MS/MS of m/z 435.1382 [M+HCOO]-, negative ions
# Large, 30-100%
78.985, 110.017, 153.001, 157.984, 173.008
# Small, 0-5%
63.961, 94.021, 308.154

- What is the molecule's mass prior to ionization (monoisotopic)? 390.1413
- Possible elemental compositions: C20H23FN2O3S (-3.4 ppm), C16H16F2N8O2 (+9.1 ppm), C14H25F3N2O5S (-9.3 ppm); 140 CHNOPSFCl formulas within 10 ppm
- Assigned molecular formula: C20H23FN2O3S
- Can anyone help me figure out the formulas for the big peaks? 173.008 C7H6FO2S-; 153.001 C7H5O2S-; 78.985 CH3O2S-
- SMILES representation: N1(Cc2ccccc2)CCC(NC(=O)c2cc(S(C)(=O)=O)ccc2F)CC1
- Instrument: Bruker timsTOF Pro 2
- Energy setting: 60 eV
- Collision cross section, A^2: 205.7
